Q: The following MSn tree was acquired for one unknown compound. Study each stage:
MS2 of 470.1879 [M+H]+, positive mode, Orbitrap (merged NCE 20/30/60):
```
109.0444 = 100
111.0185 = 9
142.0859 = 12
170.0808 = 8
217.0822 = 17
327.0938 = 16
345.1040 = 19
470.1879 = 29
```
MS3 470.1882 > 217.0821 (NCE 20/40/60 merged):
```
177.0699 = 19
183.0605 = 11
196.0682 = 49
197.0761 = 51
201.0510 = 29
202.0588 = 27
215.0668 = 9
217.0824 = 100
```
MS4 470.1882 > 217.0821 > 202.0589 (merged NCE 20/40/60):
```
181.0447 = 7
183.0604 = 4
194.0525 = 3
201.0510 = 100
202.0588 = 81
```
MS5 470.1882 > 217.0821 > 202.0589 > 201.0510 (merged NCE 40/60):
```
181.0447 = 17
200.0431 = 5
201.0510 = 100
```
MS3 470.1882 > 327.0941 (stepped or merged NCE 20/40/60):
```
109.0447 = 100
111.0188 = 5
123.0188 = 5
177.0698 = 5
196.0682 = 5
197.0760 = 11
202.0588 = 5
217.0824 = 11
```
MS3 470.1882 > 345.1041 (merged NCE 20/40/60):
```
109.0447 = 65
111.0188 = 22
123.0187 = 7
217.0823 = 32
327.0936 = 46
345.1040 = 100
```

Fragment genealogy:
C25H26F2N3O4+ -(C7H13NO2)-> C18H13F2N2O2+
Formula: C25H25F2N3O4
Can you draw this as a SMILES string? COC(=O)C1CCN(C(=O)c2cn(Cc3cccc(F)c3)nc2OCc2cccc(F)c2)CC1
